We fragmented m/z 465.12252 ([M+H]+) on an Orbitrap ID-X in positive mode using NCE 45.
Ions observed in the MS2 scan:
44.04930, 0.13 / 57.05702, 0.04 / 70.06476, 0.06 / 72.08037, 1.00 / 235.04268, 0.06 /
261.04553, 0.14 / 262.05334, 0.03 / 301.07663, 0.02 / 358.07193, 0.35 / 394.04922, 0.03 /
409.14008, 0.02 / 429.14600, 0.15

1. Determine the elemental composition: C18H18ClF5N6O
2. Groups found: secondary amine; aniline nitrogen; benzene ring; pyrimidine; trifluoromethyl; aryl fluoride; aryl chloride
3. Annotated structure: CNCCCOc1cc(F)c(-c2c(Cl)nc3ncnn3c2NC(C)C(F)(F)F)c(F)c1
4. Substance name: Cevipabulin
